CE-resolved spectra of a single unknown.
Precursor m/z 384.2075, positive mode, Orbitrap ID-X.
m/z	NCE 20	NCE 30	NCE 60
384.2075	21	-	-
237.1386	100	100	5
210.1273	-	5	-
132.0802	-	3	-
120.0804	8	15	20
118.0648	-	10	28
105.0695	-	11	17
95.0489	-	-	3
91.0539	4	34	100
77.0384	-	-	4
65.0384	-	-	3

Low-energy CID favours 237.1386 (C16H17N2+), whereas high-energy CID favours 91.0539 (C7H7+).
Adduct: [M+H]+
Formula: C25H25N3O
Smiles: CC(=NN1C(=O)CN(Cc2ccccc2)C1c1ccc(C)cc1)c1ccccc1
